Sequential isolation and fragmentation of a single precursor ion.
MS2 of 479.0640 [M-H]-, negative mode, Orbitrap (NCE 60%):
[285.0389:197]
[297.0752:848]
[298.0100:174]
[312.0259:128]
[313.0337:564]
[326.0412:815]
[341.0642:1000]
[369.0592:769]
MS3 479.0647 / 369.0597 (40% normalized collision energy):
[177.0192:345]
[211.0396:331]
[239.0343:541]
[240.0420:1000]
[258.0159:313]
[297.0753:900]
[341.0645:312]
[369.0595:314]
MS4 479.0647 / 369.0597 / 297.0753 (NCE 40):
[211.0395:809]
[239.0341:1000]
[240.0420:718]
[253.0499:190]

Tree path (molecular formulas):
C21H19O11S-, minus C2H6O3S gives C19H13O8-, minus C2O3 gives C17H13O5-
FORMULA	C21H20O11S
CLASS	Benzopyrans / 1-benzopyrans
SMILES	COc1c2c(c(O)c3c(=O)c4c(OC)c(OS(=O)(=O)O)ccc4oc13)C1CCCC(C)(O2)O1
